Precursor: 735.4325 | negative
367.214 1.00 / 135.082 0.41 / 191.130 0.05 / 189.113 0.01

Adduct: [2M-H]-
Formula: C21H28N4O2
Fragments: 367.214 C21H27N4O2-; 191.130 C10H15N4-; 135.082 C9H11O-
Smiles: Cc1cc(C)c(OCC(=O)N2CCCC(c3n[nH]c(C4CC4)n3)C2)c(C)c1
Instrument: Bruker timsTOF Pro 2
Collision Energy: 20/40/60 eV combined
Ccs: 270.7
